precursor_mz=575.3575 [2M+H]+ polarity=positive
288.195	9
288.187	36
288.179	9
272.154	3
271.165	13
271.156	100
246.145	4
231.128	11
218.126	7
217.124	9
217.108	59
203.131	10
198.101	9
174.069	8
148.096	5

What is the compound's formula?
C15H21N5O
Fragmentation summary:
288.179 C15H22N5O+, 271.156 C15H19N4O+, 217.108 C11H13N4O+, 203.131 C11H15N4+
SMILES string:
Cc1cc(C(=O)N2CCNC(C)(C)C2)c2cnn(C)c2n1
Name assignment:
1-{1,6-dimethyl-1H-pyrazolo[3,4-b]pyridine-4-carbonyl}-3,3-dimethylpiperazine
Instrument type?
Bruker timsTOF Pro 2
CE:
60 eV
Collision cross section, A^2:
246.9
